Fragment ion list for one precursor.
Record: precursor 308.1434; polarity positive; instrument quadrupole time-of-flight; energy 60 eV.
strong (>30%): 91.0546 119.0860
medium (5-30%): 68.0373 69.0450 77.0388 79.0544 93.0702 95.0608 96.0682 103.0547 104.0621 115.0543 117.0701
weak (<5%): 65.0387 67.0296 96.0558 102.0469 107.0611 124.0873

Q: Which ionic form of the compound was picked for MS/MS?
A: [M+H]+
Q: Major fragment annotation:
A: 119.0860 C9H11+, 117.0701 C9H9+, 77.0388 C6H5+
Q: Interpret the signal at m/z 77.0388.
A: C6H5+
Q: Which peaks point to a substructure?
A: 77.0388 = phenyl
Q: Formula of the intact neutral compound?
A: C15H21N3O2S
Q: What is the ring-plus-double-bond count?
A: 7
Q: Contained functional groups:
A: sulfonamide, benzene ring, imidazole
Q: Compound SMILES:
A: Cc1cc(C)c(S(=O)(=O)NCCCn2ccnc2)c(C)c1
